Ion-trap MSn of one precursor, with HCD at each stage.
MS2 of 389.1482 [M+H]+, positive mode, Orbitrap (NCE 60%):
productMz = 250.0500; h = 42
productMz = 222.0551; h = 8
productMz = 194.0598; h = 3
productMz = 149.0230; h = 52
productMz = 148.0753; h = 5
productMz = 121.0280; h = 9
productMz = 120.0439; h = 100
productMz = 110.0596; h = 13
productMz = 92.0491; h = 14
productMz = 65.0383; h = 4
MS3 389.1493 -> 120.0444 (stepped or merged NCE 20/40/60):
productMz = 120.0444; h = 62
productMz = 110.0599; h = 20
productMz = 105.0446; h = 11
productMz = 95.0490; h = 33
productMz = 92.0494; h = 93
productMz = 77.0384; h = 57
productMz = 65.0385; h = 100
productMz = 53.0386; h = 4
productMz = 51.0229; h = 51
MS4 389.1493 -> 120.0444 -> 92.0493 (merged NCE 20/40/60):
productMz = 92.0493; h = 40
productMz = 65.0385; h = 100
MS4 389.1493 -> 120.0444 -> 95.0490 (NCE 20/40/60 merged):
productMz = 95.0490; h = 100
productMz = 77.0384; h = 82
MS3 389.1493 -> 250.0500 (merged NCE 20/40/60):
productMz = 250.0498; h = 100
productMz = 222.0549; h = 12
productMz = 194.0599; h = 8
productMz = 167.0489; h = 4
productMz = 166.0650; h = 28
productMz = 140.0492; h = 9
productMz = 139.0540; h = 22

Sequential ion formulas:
C23H21N2O4+ -(C16H15NO3)-> C7H6NO+ -(CO)-> C6H6N+
C23H21N2O4+ -(C8H13NO)-> C15H8NO3+
{"formula": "C23H20N2O4", "smiles": "CCN(C(=O)c1cccc(NC(=O)c2ccccc2C(=O)O)c1)c1ccccc1", "name": "2-({3-[(ETHYLANILINO)CARBONYL]ANILINO}CARBONYL)-BENZOIC ACID"}
